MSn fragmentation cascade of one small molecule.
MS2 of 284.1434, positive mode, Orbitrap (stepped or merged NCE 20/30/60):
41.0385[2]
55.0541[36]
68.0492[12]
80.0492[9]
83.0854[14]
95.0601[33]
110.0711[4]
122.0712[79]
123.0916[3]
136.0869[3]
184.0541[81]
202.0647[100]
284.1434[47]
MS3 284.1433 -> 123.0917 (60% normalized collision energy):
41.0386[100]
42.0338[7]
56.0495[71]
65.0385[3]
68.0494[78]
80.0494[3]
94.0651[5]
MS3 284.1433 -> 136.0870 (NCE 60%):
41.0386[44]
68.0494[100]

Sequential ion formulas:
C13H22N3O2S+ -(C6H12O2S)-> C7H10N3+
1. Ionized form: [M+H]+
2. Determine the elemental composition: C13H21N3O2S
3. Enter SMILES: O=S(=O)(CCn1cc(C2CC2)nn1)C1CCCCC1
